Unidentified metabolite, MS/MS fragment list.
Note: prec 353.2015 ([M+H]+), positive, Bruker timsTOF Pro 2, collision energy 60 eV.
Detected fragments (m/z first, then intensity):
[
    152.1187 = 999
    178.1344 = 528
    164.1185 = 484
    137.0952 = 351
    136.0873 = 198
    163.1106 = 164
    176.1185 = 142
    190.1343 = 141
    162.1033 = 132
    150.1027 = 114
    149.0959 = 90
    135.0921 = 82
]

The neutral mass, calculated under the [M+H]+ assumption, is 353.2015 - 1.0073 = 352.1942 Da.
Of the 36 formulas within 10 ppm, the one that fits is C17H28N4O2S (+2.6 ppm, RDBE 6).
Fragment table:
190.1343 C11H16N3+, loss of C6H13NO2S
178.1344 C10H16N3+, loss of C7H13NO2S
176.1185 C10H14N3+, loss of C7H15NO2S
164.1185 C9H14N3+, loss of C8H15NO2S
162.1033 C9H12N3+, loss of C8H17NO2S
152.1187 C8H14N3+, loss of C9H15NO2S
136.0873 C7H10N3+, loss of C10H19NO2S
Top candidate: 2-[4-(2-cyclopropylethanesulfonyl)piperazin-1-yl]-4-methyl-6-(propan-2-yl)pyrimidine, C17H28N4O2S, SMILES Cc1cc(C(C)C)nc(N2CCN(S(=O)(=O)CCC3CC3)CC2)n1
